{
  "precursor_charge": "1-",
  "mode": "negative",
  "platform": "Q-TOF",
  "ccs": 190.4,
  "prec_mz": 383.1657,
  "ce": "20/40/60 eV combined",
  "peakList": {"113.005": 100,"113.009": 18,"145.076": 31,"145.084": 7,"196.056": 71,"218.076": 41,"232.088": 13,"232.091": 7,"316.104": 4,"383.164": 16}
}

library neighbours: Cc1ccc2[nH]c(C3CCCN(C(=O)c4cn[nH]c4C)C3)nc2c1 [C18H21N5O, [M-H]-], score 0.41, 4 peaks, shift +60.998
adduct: [M-H]-
neutral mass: 384.1732
candidate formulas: C19H24N6OS (-0.7 ppm), C20H25N4O2P (+3.8 ppm), C11H23ClF2N10O (+4.4 ppm), C14H21F5N6O (+8.5 ppm), C15H27ClF6N2 (-9.7 ppm); 87 CHNOPSFCl formulas within 10 ppm
formula: C19H24N6OS
fragments: 232.091 C12H14N3S-, 218.076 C11H12N3S-, 196.056 C8H10N3OS-
smiles: Cc1ccc(C)c(-n2c(C)nnc2SCC(=O)NCCCn2cccn2)c1
